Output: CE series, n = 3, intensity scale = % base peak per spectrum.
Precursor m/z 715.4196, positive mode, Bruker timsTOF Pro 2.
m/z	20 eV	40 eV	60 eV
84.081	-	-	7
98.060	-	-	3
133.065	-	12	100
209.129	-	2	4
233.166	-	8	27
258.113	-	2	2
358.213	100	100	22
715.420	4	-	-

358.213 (C20H28N3O3+) rules the low-energy spectrum, and 133.065 (C9H9O+) rules the high-energy one.
Q: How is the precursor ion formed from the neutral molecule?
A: [2M+H]+
Q: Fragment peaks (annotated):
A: 358.213 C20H28N3O3+, 233.166 C14H21N2O+, 133.065 C9H9O+
Q: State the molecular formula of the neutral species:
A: C20H27N3O3
Q: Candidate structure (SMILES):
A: CCc1ccc(C(=O)NC2CCCN(C(=O)C3CCCC(=O)N3)C2)cc1
